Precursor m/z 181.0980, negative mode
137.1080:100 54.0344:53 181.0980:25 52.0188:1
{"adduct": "[M-H]-", "formula": "C9H14N2O2", "fragments": "137.1080 C8H13N2-", "groups": "carboxylic acid; pyrazole", "smiles": "Cn1nc(C(C)(C)C)cc1C(=O)O", "instrument": "Orbitrap ID-X", "collision_energy": "20% (normalized)"}
